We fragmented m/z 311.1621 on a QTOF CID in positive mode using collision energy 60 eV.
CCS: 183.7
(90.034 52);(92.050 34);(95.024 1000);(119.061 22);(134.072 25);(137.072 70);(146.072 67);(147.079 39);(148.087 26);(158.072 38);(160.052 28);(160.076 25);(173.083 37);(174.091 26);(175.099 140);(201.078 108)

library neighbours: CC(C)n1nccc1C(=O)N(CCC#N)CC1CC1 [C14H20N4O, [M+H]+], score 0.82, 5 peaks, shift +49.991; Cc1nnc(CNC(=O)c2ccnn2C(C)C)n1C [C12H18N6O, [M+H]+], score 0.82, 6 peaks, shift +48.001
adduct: [M+H]+
candidate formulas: C16H18N6O (+2.0 ppm), C15H22F4O2 (-2.5 ppm), C8H19F5N6O (+2.5 ppm), C10H20F2N6O3 (-5.4 ppm); 33 CHNOPSFCl formulas within 10 ppm
formula: C16H18N6O
smiles: CCCn1cc(C(=O)Nc2cccc(-c3nncn3C)c2)cn1
